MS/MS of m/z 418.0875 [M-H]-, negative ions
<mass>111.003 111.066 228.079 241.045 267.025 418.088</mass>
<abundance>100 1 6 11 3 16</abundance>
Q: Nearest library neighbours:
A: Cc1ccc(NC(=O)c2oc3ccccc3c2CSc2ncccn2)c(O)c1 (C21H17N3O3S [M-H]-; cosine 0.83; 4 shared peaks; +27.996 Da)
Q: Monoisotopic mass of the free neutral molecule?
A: 419.0940
Q: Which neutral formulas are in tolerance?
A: C15H23ClN5O3PS (0.0 ppm), C22H17N3O4S (+1.9 ppm), C13H22N7O3PS2 (-3.7 ppm), C12H18F4N5O5P (-8.1 ppm); 225 CHNOPSFCl formulas within 10 ppm
Q: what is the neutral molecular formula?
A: C22H17N3O4S
Q: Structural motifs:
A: ester, amide, methoxy, thioether, benzene ring, furan, pyrimidine
Q: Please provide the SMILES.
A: COC(=O)c1cccc(NC(=O)c2oc3ccccc3c2CSc2ncccn2)c1
Q: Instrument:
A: Bruker timsTOF Pro 2
Q: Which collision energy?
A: 20 eV
Q: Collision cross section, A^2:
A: 203.9
